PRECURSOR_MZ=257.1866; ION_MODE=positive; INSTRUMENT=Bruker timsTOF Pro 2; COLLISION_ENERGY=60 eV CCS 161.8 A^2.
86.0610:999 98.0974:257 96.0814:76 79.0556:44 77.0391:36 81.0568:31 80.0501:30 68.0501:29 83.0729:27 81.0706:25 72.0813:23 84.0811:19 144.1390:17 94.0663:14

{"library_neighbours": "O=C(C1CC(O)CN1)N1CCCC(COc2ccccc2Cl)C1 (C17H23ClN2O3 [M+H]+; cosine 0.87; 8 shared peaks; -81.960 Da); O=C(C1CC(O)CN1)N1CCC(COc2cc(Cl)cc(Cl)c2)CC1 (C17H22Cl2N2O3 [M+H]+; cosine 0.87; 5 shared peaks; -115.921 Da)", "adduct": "[M+H]+", "candidate_formulas": "C13H24N2O3 (+2.5 ppm), C11H21FN6 (-7.2 ppm), C13H24F4 (-8.2 ppm)", "formula": "C13H24N2O3", "precursor_ion": "C13H25N2O3+", "groups": "amide; secondary amine; piperidine; morpholine", "name": "2-[3-(ethoxymethyl)piperidine-1-carbonyl]morpholine", "smiles": "CCOCC1CCCN(C(=O)C2CNCCO2)C1"}
